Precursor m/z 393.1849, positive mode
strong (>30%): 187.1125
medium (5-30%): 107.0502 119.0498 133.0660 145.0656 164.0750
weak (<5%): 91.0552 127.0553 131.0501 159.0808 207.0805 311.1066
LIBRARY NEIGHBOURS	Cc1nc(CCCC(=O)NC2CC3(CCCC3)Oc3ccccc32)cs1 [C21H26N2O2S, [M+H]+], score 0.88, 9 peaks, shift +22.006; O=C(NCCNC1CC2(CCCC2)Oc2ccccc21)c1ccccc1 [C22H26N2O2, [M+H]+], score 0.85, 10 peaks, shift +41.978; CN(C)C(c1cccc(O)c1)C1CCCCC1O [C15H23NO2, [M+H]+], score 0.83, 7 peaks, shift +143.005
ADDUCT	[M+H]+
CANDIDATE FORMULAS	C19H26FN4O2P (-0.3 ppm), C20H28N2O4S (+1.6 ppm), C21H24N6S (-1.8 ppm), C15H28F4N2O3S (+5.0 ppm); 102 CHNOPSFCl formulas within 10 ppm
FORMULA	C20H28N2O4S
DIAGNOSTIC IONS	91.0552 = benzyl/tropylium
SMILES	CC1CCS(=O)(=O)CCN1C(=O)NC1CC2(CCCC2)Oc2ccccc21
INSTRUMENT	Bruker timsTOF Pro 2
COLLISION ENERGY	20/40/60 eV combined
CCS	191.9
